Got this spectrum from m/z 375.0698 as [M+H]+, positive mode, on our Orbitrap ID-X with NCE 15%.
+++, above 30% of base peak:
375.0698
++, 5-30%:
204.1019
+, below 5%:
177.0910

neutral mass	374.0630
formula	C18H19BrN2O2
precursor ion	C18H20BrN2O2+
fragments	204.1019 C12H14NO2+; 177.0910 C11H13O2+
smiles	COc1cc2c(cc1OC)C(c1ccc(Br)cc1)=NNC(C)C2
